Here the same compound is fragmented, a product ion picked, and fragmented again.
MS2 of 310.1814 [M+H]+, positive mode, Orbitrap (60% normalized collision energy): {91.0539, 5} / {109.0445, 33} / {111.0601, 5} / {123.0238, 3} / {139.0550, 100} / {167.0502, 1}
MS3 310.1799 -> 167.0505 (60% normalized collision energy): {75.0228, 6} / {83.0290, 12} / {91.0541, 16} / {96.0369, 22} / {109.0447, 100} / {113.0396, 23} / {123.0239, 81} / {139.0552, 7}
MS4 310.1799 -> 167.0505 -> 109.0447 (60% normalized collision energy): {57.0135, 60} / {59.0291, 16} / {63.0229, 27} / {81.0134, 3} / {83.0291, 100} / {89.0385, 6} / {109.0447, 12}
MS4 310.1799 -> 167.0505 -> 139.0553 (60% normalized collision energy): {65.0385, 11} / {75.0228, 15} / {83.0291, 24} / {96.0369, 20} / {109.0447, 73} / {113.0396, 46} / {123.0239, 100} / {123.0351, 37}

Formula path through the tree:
C17H25FNO3+ -(C8H17NO)-> C9H8FO2+ -(C2H2O2)-> C7H6F+
C17H25FNO3+ -(C8H17NO)-> C9H8FO2+ -(CO)-> C8H8FO+
{"formula": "C17H24FNO3", "name": "methyl 2-(4-fluorophenyl)-2-{methyl[2-(oxan-4-yl)ethyl]amino}acetate", "smiles": "O(C)C(=O)C(c1ccc(F)cc1)N(C)CCC1CCOCC1"}
